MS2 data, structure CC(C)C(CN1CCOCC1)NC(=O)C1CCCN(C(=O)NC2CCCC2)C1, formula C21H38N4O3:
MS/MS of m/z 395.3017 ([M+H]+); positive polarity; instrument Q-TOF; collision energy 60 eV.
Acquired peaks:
- Dominant [30-100%]: 100.076 [C5H10NO+], 111.092 [C6H11N2+], 154.123 [C9H16NO+]
- Intermediate [5-30%]: 84.081 [C5H10N+], 94.066 [C6H8N+], 112.076 [C6H10NO+], 114.092 [C6H12NO+], 137.071 [C7H9N2O+], 140.108 [C8H14NO+], 156.139 [C9H18NO+], 168.138 [C10H18NO+], 223.144 [C12H19N2O2+]
Collision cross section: 197.7
